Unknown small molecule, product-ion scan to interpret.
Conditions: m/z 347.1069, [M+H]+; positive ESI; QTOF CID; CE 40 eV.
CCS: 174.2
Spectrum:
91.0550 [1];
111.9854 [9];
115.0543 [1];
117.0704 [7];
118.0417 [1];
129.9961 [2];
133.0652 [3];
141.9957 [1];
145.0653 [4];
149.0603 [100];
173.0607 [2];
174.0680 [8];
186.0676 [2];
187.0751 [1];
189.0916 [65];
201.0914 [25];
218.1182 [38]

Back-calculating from [M+H]+, 347.1069 - 1.0073 yields a neutral mass of 346.0996 Da.
Accurate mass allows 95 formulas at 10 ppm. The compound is C17H18N2O4S (+2.6 ppm, 10 rings plus double bonds).
Breaking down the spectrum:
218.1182 C13H16NO2+, loss of C4H3NO2S
201.0914 C13H13O2+, loss of C4H6N2O2S
189.0916 C12H13O2+, loss of C5H6N2O2S
149.0603 C9H9O2+, loss of C8H10N2O2S
111.9854 C4H2NOS+, loss of C13H17NO3
These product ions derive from O=C(O)c1csc(CN2CCCC2c2cccc3c2OCCO3)n1, molecular formula C17H18N2O4S.
